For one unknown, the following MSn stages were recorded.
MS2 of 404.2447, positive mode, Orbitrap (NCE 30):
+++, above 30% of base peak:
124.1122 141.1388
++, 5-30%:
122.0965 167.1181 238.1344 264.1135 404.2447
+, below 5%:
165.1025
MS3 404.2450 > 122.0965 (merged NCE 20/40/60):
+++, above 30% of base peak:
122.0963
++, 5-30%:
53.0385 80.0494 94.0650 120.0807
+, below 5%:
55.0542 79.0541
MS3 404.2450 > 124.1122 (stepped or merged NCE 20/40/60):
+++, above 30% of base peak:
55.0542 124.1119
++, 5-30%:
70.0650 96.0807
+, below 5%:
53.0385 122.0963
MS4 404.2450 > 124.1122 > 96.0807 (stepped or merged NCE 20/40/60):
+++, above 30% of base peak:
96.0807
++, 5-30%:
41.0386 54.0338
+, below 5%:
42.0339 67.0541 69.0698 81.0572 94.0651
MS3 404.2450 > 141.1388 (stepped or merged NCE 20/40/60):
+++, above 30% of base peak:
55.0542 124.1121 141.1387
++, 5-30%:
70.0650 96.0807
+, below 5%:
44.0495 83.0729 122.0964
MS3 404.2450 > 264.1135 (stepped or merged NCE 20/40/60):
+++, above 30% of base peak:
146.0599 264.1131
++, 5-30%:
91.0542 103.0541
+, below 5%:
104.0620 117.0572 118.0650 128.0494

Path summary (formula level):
C24H30N5O+ -(C16H18N4O)-> C8H12N+
C24H30N5O+ -(C16H16N4O)-> C8H14N+ -(C2H4)-> C6H10N+
C24H30N5O+ -(C16H13N3O)-> C8H17N2+
C24H30N5O+ -(C8H16N2)-> C16H14N3O+
Precursor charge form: [M+H]+. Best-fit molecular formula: C24H29N5O. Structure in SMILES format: O=C(NCc1cccc(Cn2cnc3ccccc32)c1)NC1CCN2CCCC2C1.
